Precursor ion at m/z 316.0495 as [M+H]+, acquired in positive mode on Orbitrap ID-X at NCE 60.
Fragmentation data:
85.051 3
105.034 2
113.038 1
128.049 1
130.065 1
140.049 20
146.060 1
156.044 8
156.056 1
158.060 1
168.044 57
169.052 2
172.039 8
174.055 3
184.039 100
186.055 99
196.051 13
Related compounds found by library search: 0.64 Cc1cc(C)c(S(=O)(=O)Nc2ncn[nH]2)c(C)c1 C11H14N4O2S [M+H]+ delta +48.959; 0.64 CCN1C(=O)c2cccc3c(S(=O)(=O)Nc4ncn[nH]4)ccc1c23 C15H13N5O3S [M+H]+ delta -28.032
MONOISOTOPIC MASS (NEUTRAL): 315.0426
Write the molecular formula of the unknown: C13H9N5O3S
Exercise: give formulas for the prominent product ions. 168.044 C11H6NO+; 140.049 C10H6N+; 85.051 C2H5N4+
functional_groups: lactam, sulfonamide, benzene ring
Candidate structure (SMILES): C1(=O)Nc2ccc(S(=O)(=O)Nc3ncn[nH]3)c3cccc1c23
